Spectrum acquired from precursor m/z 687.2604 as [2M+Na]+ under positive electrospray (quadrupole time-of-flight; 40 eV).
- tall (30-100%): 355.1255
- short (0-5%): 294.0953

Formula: C15H19F3N2O3
